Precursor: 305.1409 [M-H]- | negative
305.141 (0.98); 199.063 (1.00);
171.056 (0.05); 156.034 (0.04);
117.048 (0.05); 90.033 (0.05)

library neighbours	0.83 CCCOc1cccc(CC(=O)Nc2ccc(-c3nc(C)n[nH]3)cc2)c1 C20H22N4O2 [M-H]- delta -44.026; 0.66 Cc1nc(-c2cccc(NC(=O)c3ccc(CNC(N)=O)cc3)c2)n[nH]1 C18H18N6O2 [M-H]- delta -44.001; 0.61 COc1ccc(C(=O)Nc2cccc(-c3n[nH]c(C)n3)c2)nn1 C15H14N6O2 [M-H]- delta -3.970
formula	C18H18N4O
fragments	199.063 C10H7N4O-, 90.033 C6H4N-
groups	amide; benzene ring
smiles	c1cccc(C(C)C(=O)Nc2cccc(-c3n[nH]c(C)n3)c2)c1
instrument	Bruker timsTOF Pro 2
collision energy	20/40/60 eV combined
ccs	189.6
